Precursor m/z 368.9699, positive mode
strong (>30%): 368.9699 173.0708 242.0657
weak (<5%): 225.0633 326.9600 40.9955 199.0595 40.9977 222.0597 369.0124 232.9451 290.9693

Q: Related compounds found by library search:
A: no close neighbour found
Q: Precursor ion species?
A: [M+H]+
Q: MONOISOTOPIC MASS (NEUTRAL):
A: 367.9633
Q: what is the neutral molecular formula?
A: C11H8F3IN2O
Q: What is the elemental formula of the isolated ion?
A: C11H9F3IN2O+
Q: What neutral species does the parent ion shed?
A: I (an iodine radical) to 242.0657
Q: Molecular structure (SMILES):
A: c1(=O)cc(C(F)(F)F)[nH]n1-c1ccc(I)cc1C
Q: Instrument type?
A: Orbitrap ID-X
Q: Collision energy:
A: NCE 20%
